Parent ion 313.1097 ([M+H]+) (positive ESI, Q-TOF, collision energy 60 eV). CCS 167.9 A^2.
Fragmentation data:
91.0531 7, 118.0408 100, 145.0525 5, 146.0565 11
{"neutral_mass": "312.1023", "diagnostic_ions": "91.0531 = benzyl/tropylium", "formula": "C16H13FN4O2", "rdbe": "12", "smiles": "O=C(c1ccc2nc[nH]c2n1)N1CCOc2cccc(F)c2C1"}
